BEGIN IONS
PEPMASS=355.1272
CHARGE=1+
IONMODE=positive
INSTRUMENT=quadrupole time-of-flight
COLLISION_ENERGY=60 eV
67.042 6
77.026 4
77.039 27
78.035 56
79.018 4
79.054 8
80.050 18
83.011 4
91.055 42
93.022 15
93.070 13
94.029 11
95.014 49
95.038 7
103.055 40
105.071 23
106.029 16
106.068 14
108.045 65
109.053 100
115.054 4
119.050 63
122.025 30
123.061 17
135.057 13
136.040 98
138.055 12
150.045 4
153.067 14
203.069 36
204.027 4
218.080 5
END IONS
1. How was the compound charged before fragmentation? [M+H]+
2. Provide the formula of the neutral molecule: C17H17F3N2O3
3. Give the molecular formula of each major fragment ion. 203.069 C10H10F3O+, 138.055 C7H8NO2+, 93.070 C7H9+, 80.050 C5H6N+, 77.039 C6H5+
4. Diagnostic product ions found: 77.039 = phenyl
5. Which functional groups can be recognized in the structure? amide, methoxy, benzene ring, pyridine, trifluoromethyl
6. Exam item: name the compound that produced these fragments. 6-methoxy-N-({4-[(2,2,2-trifluoroethoxy)methyl]phenyl}methyl)pyridine-3-carboxamide
7. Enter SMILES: FC(F)(F)COCc1ccc(CNC(=O)c2ccc(OC)nc2)cc1
